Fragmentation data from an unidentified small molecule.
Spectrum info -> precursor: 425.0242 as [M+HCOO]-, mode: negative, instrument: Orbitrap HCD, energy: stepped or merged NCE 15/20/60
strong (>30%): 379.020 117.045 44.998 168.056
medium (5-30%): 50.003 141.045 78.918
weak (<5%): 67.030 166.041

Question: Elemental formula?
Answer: C18H13BrN4O
Question: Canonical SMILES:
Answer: Cc1cc(NC(=O)c2cn(-c3ccc(C#N)cc3)cn2)ccc1Br
